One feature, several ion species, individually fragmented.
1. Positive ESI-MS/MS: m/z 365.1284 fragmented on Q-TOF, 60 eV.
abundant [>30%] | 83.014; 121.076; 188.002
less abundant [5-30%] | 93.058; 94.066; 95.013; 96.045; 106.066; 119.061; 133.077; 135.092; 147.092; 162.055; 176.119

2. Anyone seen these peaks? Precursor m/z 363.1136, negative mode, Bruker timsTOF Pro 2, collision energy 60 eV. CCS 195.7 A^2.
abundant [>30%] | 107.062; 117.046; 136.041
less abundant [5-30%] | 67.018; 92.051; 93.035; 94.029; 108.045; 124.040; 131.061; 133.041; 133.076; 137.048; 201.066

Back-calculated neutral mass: 364.1211 from 365.1284 as [M+H]+, 364.1209 from 363.1136 as [M-H]-.
Molecular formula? C16H20N4O4S. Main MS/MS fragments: from the [M+H]+ precursor, 188.002 C6H6NO4S+, 135.092 C8H11N2+, 121.076 C7H9N2+, 119.061 C7H7N2+, 96.045 C5H6NO+. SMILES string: CNS(=O)(=O)c1cc(C(=O)N2CCN(c3cnccc3C)CC2)co1. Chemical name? N-methyl-4-[4-(4-methylpyridin-3-yl)piperazine-1-carbonyl]furan-2-sulfonamide.
